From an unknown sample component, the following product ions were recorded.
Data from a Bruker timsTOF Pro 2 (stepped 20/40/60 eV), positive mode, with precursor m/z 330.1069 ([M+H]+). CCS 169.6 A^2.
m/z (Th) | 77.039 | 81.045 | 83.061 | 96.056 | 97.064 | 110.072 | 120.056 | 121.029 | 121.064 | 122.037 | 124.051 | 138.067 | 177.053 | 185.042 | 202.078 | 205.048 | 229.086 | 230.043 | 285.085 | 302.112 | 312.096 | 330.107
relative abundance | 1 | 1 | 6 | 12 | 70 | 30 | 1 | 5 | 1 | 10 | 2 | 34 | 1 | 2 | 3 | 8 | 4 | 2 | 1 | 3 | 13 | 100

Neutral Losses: H2O (water) to 312.096
Formula: C14H14F3N3O3
Groups: amide; benzene ring; pyrazole; trifluoromethyl
Smiles: O(CC(F)(F)F)c1ccccc1OCC(=O)Nc1cc(C)n[nH]1
